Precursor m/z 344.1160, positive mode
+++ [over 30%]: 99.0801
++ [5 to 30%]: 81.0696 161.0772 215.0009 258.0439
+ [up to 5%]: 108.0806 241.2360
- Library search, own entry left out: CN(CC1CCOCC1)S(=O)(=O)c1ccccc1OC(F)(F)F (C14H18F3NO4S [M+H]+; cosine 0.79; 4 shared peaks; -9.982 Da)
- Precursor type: [M+H]+
- Assigned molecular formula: C15H21NO6S
- Exercise: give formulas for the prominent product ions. 215.0009 C8H7O5S+; 99.0801 C6H11O+; 81.0696 C6H9+
- Propose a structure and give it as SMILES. CN(CC1CCOCC1)S(=O)(=O)c1ccc(OCC(=O)O)cc1
- Instrument: Orbitrap ID-X
- Which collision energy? NCE 20%
